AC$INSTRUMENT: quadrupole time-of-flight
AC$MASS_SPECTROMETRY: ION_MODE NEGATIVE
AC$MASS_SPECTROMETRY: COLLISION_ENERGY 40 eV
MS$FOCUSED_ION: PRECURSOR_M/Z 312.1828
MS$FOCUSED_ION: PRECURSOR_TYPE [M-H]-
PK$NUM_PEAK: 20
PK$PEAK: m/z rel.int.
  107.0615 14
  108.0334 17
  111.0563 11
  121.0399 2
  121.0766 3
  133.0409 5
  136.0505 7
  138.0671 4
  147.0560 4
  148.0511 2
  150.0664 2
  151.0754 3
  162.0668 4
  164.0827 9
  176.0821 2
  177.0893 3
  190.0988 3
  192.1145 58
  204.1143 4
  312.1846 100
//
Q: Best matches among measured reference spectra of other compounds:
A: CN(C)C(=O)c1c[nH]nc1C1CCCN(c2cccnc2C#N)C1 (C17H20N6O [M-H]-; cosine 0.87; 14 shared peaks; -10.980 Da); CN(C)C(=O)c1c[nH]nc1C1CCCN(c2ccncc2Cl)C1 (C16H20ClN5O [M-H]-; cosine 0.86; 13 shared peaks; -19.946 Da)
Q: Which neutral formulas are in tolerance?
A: C17H23N5O (-0.6 ppm), C15H28N3O2P (-5.9 ppm), C11H25F2N5O3 (-7.9 ppm), C9H24FN7O4 (+8.6 ppm); 17 CHNOPSFCl formulas within 10 ppm
Q: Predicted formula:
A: C17H23N5O
Q: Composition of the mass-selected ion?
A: C17H22N5O-
Q: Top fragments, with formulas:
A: 192.1145 C10H14N3O-; 164.0827 C8H10N3O-; 136.0505 C6H6N3O-; 133.0409 C7H5N2O-; 107.0615 C6H7N2-
Q: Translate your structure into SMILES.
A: Cc1cc(N2CCCC(c3n[nH]cc3C(=O)N(C)C)C2)ccn1
Q: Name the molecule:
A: N,N-dimethyl-3-[1-(2-methylpyridin-4-yl)piperidin-3-yl]-1H-pyrazole-4-carboxamide
